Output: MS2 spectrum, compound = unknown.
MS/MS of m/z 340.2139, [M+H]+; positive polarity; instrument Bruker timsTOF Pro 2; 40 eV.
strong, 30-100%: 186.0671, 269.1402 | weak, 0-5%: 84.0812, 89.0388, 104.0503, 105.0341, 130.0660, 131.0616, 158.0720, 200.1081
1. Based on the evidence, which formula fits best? C19H25N5O
2. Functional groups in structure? amide, tertiary amine, benzene ring, pyrrolidine
3. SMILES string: C1CC(CN2CCCC2)N(C(=O)c2ccc(Cn3cncn3)cc2)C1
4. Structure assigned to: 1-[(4-{2-[(pyrrolidin-1-yl)methyl]pyrrolidine-1-carbonyl}phenyl)methyl]-1H-1,2,4-triazole
